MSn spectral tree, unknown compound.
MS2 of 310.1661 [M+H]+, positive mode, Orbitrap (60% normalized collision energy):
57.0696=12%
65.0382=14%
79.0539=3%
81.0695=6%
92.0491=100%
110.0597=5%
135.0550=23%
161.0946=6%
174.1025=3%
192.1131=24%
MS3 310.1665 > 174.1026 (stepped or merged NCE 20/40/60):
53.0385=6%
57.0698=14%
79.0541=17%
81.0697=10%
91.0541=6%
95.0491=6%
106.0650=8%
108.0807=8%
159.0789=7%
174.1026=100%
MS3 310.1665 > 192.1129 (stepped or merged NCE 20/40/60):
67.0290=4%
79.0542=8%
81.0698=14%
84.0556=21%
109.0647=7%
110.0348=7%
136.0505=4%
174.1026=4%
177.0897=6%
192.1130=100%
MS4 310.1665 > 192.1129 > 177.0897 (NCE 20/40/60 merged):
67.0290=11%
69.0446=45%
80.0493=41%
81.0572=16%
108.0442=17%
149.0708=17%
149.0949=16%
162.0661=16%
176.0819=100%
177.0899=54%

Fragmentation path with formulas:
C17H20N5O+ -(C7H8N2O)-> C10H12N3+
formula: C17H19N5O
name: 7-TERT-BUTYL-N-[(PYRIDIN-3-YL)METHYL]PYRAZOLO[1,5-A]PYRIMIDINE-5-CARBOXAMIDE
smiles: n1c(C(=O)NCc2cccnc2)cc(C(C)(C)C)n2nccc12
